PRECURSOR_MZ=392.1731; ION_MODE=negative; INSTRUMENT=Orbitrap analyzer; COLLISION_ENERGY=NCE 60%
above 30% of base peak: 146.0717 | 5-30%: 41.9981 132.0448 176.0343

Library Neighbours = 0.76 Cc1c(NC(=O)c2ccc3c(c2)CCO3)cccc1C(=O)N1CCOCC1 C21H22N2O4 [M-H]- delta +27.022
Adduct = [M-H]-
Formula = C21H23N5O3
Precursor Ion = C21H22N5O3-
Fragments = 146.0717 C8H8N3-, 132.0448 C8H6NO-, 41.9981 CNO-
Smiles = Cc1c(NC(=O)c2cnc3c(c2)c(C)nn3C)cccc1C(=O)N1CCOCC1
